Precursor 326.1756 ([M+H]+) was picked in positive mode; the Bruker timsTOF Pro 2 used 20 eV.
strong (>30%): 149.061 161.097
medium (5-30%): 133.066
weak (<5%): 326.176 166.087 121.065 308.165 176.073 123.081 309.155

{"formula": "C20H23NO3", "smiles": "CCOc1cccc(C2CC2NC(=O)c2ccc(C)c(OC)c2)c1"}
